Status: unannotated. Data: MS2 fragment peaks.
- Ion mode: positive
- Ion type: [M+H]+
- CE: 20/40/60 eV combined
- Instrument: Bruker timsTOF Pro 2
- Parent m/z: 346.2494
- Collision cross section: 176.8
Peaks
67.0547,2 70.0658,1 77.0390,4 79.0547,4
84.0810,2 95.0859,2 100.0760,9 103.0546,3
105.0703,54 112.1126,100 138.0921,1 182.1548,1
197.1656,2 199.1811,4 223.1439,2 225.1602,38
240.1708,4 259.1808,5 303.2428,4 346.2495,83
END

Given [M+H]+, one obtains M = 346.2494 - 1.0073 = 345.2421 Da.
The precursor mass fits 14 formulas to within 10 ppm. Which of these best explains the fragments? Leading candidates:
C13H31N9S -0.5 ppm, 70%
C20H31N3O2 +1.4 ppm, 98%
C13H28FN9O +5.9 ppm, 83%
C18H30F3N3 +8.5 ppm, 70%
C16H27N9 +9.2 ppm, 73%
We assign C20H31N3O2, which fits the MS/MS peaks best (+1.4 ppm; RDBE = 7).
The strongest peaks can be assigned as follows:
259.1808 C16H23N2O+, loss of morpholine (C4H9NO)
225.1602 C12H21N2O2+, loss of C8H11N
112.1126 C7H14N+, loss of C13H18N2O2
105.0703 C8H9+, loss of C12H23N3O2
100.0760 C5H10NO+, loss of C15H22N2O; methylene-morpholinium
Verdict: Cc1ccccc1CNC(=O)N1CCC(CCN2CCOCC2)CC1 (formula C20H31N3O2).
